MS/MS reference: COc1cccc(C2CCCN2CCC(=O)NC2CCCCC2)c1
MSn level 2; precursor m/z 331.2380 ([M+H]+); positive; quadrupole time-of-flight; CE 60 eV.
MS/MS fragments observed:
MAJOR [above 30% of base peak]	91.0542 [C7H7+] 121.0652 [C8H9O+] 146.0732 [C10H10O+] 161.0970 [C11H13O+]
MODERATE [5-30%]	77.0385 [C6H5+] 105.0699 [C8H9+] 107.0492 [C7H7O+] 115.0543 [C9H7+] 119.0495 [C8H7O+] 128.0621 [C10H8+] 129.0700 [C10H9+] 130.0763 [C10H10+] 131.0497 [C9H7O+] 133.0650 [C9H9O+] 145.0649 [C10H9O+] 158.0730 [C11H10O+] 173.0964 [C12H13O+]
